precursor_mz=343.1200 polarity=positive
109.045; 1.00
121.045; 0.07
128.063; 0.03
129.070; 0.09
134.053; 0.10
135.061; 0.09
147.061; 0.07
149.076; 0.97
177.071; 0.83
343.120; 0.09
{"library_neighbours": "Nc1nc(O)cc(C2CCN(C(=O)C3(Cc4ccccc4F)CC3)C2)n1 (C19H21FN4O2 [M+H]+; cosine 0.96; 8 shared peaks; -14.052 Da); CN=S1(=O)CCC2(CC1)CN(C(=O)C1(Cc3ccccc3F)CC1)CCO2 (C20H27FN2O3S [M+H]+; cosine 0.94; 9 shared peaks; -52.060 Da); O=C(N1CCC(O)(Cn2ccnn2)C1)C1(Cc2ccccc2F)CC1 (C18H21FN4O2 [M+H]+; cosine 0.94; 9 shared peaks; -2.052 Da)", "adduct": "[M+H]+", "candidate_formulas": "C17H15FN4O3 (-0.3 ppm), C13H14N10S (+1.1 ppm), C14H19ClF4N2O (+1.5 ppm), C12H15F5N4O2 (+3.5 ppm), C9H22N6O4S2 (-4.9 ppm); 41 CHNOPSFCl formulas within 5 ppm", "formula": "C17H15FN4O3", "diagnostic_ions": "109.045 = fluorobenzyl", "smiles": "Cn1cc(-c2noc(C3(Cc4ccc(F)cc4)CC3)n2)c(=O)[nH]c1=O", "instrument": "Orbitrap ID-X", "collision_energy": "NCE 20/30/60 merged"}
